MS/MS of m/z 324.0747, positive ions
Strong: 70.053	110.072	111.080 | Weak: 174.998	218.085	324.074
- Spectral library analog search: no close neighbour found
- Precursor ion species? [M+H]+
- Monoisotopic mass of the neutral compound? 323.0664
- Formula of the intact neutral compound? C10H12F3N5O2S
- Fragment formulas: 174.998 C5H4FN2O2S+
- Molecular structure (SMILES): C(F)(F)(F)c1nn(C)cc1S(=O)(=O)Nc1c(C)n[nH]c1C
- Which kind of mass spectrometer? Bruker timsTOF Pro 2
- Collision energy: 40 eV
- Collision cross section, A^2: 167.7
